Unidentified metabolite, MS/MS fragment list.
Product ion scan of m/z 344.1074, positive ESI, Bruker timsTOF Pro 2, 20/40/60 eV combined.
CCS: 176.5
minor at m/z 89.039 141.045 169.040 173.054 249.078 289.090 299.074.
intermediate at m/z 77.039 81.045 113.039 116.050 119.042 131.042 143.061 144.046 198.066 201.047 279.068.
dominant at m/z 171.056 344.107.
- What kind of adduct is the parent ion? [M+H]+
- Give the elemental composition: C15H11F2N7O
- Compound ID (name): 3-{[1-(difluoromethyl)-1H-imidazol-2-yl]methyl}-7-phenyl-3H,4H,7H-pyrazolo[3,4-d][1,2,3]triazin-4-one
- SMILES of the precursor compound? O=c1c2cnn(-c3ccccc3)c2nnn1Cc1nccn1C(F)F
